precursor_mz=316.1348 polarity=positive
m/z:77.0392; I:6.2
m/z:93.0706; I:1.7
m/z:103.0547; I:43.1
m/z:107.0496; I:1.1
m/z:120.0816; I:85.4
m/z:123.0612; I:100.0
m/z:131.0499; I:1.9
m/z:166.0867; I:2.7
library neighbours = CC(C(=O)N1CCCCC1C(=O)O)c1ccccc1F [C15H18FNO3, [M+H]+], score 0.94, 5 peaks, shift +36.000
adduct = [M+H]+
neutral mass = 315.1271
candidate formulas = C18H18FNO3 (+1.4 ppm), C18H21NO2S (-5.6 ppm), C11H15F2N7O2 (+6.3 ppm), C12H27Cl2N3S (-8.7 ppm); 43 CHNOPSFCl formulas within 10 ppm
formula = C18H18FNO3
fragments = 123.0612 C8H8F+; 103.0547 C8H7+
groups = carboxylic acid; amide; benzene ring; aryl fluoride
smiles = CC(C(=O)NC(Cc1ccccc1)C(=O)O)c1ccccc1F
instrument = Bruker timsTOF Pro 2
collision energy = 40 eV
ccs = 167.5
